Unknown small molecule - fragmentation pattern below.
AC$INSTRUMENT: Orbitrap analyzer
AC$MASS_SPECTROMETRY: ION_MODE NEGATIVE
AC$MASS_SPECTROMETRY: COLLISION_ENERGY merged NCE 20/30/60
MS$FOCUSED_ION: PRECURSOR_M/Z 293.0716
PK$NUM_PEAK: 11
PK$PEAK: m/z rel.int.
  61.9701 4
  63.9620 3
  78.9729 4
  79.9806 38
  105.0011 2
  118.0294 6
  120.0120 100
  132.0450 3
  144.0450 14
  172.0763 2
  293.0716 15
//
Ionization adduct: [M-H]-. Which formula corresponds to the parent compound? C12H14N4O3S. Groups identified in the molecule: phenol, sulfonamide, benzene ring. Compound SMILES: O=S(=O)(NCc1cn(-c2ccc(O)cc2)nn1)C1CC1.
